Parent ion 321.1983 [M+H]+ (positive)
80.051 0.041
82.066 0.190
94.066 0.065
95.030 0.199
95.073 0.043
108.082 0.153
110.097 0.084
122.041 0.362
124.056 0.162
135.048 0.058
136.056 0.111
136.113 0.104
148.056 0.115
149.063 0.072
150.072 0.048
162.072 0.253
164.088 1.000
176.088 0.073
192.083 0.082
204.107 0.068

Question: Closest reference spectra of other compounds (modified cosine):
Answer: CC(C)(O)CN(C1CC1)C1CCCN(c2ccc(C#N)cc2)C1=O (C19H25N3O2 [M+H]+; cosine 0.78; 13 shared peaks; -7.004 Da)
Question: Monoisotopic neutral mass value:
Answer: 320.1900
Question: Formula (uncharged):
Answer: C18H25FN2O2
Question: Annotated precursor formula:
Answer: C18H26FN2O2+
Question: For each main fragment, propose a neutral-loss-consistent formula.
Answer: 164.088 C10H11FN+; 162.072 C10H9FN+; 148.056 C9H7FN+; 136.056 C8H7FN+; 124.056 C7H7FN+; 122.041 C7H5FN+; 95.030 C6H4F+; 82.066 C5H8N+
Question: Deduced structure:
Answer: CCOC1CCN(C2CCCN(c3cccc(F)c3)C2=O)CC1
Question: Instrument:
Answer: Bruker timsTOF Pro 2
Question: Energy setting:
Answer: 60 eV
Question: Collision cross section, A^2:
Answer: 179.6
